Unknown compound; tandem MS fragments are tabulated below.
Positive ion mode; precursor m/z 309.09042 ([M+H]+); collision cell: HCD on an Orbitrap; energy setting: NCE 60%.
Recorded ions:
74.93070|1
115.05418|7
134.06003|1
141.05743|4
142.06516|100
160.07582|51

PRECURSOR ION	C14H17N2O4S+
FRAGMENTS	142.06516 C10H8N+
FORMULA	C14H16N2O4S
GROUPS	carboxylic acid; sulfonamide; benzene ring; pyridine
SMILES	CC(C(=O)O)N(C)S(=O)(=O)Cc1cccc2cccnc12
